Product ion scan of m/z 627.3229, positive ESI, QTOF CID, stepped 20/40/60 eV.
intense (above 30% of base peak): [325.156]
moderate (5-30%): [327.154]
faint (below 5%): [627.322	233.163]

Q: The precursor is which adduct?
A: [2M+Na]+
Q: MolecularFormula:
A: C14H26N2O3S
Q: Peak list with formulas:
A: 325.156 C14H26N2NaO3S+
Q: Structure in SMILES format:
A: CC(C)(C)CC1CCCN1C(=O)CN1CCCS1(=O)=O
